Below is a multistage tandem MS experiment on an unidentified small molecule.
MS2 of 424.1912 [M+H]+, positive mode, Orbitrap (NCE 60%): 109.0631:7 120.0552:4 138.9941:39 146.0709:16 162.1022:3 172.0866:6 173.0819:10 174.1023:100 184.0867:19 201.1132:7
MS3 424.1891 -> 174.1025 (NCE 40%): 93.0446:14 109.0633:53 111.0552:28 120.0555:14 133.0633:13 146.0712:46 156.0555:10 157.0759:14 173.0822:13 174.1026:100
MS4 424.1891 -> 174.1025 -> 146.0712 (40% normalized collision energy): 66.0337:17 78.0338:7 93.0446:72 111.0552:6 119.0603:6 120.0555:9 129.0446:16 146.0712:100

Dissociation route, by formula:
C23H27ClN5O+ -(C13H15ClN2O)-> C10H12N3+ -(C2H4)-> C8H8N3+
{"formula": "C23H26ClN5O", "name": "1-(2-CHLOROBENZOYL)-N-CYCLOPENTYL-1'H-SPIRO[PIPERIDINE-4,2'-PYRIDO[2,3-B]PYRAZIN]-3'-AMINE", "smiles": "O=C(c1ccccc1Cl)N1CCC2(CC1)Nc1cccnc1N=C2NC1CCCC1"}
